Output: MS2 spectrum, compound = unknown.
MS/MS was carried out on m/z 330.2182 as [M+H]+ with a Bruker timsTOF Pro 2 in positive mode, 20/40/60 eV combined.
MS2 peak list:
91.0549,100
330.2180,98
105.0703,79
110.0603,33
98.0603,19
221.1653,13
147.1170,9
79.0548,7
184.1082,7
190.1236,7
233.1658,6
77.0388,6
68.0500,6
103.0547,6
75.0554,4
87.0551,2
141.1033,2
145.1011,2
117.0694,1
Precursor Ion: C19H28N3O2+
Formula: C19H27N3O2
Groups: urea, benzene ring
Smiles: Cc1noc(C)c1CN(C)C(=O)NC(C)C(C)(C)c1ccccc1
